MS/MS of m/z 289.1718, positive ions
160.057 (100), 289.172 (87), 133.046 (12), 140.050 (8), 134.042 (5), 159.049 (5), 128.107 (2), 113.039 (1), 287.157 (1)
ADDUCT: [M+H]+
CANDIDATE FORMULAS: C9H23ClF2N6 (+1.5 ppm), C17H21FN2O (+2.5 ppm), C7H19F3N8O (+3.9 ppm), C12H21F5N2 (+7.1 ppm), C10H18F2N8 (+7.9 ppm); 16 CHNOPSFCl formulas within 10 ppm
FORMULA: C17H21FN2O
SMILES: CC1CC(CO)CCN1Cc1cc(F)cc2cccnc12
INSTRUMENT: Bruker timsTOF Pro 2
COLLISION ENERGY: 20/40/60 eV combined
CCS: 164.2
